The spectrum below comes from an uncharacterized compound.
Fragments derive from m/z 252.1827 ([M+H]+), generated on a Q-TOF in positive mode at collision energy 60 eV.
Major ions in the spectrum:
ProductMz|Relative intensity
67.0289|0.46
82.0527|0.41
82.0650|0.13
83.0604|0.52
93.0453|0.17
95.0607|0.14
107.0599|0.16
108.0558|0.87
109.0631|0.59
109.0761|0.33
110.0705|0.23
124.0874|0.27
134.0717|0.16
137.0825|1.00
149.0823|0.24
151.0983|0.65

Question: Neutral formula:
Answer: C12H21N5O
Question: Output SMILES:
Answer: COCCN1CCN(c2cc(C)nc(N)n2)CC1
Question: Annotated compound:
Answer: 4-[4-(2-methoxyethyl)piperazin-1-yl]-6-methylpyrimidin-2-amine
